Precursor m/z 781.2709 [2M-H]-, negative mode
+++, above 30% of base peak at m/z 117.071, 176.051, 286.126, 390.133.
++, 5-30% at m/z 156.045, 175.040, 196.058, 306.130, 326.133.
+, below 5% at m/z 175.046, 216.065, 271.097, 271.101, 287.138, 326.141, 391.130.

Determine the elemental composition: C21H20F3NO3
What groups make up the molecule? carboxylic acid, amide, benzene ring, pyrrolidine, trifluoromethyl
Predicted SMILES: O=C(O)C1CN(C(=O)c2ccccc2CCC(F)(F)F)CC1c1ccccc1
Instrument: Bruker timsTOF Pro 2
Energy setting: 60 eV
CCS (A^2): 271.4
